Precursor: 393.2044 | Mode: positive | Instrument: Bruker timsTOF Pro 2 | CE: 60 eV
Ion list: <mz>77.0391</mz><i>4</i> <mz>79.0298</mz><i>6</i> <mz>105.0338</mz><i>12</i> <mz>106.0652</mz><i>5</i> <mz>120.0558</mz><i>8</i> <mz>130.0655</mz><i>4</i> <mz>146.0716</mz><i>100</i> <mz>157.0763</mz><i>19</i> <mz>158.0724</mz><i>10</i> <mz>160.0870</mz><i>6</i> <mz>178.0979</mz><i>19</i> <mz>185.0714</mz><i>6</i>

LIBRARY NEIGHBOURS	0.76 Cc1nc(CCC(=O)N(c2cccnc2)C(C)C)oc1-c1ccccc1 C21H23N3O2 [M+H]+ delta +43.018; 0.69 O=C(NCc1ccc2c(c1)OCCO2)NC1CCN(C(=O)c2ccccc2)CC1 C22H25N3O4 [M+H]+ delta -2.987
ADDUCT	[M+H]+
NEUTRAL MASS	392.1961
FORMULA	C21H24N6O2
NAME	N-{[(2S,4S)-4-methoxy-1-(pyrimidin-4-yl)pyrrolidin-2-yl]methyl}-4-[(1H-pyrazol-1-yl)methyl]benzamide
SMILES	COC1CC(CNC(=O)c2ccc(Cn3cccn3)cc2)N(c2ccncn2)C1
